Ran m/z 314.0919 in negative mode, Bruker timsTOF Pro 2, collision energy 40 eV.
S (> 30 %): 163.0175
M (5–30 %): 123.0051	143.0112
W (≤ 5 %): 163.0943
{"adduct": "[M-H]-", "neutral_mass": "315.0995", "candidate_formulas": "C14H13F4N3O (-0.9 ppm), C10H21NO8S (+1.2 ppm), C16H17ClF3N (-3.1 ppm), C11H23ClNO5P (-3.4 ppm), C13H19Cl2N5 (-8.2 ppm); 49 CHNOPSFCl formulas within 10 ppm", "formula": "C14H13F4N3O", "fragments": "163.0175 C7H3F4-; 143.0112 C7H2F3-; 123.0051 C7HF2-", "smiles": "Cc1nn(C)c(NC(=O)c2ccc(F)cc2C(F)(F)F)c1C"}
